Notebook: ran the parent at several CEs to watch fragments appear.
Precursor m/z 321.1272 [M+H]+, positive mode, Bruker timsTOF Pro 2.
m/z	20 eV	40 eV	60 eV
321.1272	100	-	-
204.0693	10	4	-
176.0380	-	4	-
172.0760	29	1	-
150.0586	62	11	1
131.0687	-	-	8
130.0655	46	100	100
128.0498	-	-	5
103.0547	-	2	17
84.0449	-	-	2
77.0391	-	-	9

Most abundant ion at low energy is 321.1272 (C16H21N2O3S+); at high energy it is 130.0655 (C9H8N+).
Annotated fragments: 172.0760 C11H10NO+; 150.0586 C5H12NO2S+; 130.0655 C9H8N+. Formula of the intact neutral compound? C16H20N2O3S. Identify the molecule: 3-(1H-indol-1-yl)-1-(3-methanesulfonylpyrrolidin-1-yl)propan-1-one. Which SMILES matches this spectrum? CS(=O)(=O)C1CCN(C(=O)CCn2ccc3ccccc32)C1.
